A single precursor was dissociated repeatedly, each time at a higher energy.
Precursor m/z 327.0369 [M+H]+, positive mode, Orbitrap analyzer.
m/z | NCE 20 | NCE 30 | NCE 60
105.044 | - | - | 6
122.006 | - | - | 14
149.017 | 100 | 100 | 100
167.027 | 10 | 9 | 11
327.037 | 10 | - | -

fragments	149.017 C7H5N2S+
formula	C15H10N4OS2
smiles	O=c1nc(SCc2cccc3nsnc23)[nH]c2ccccc12
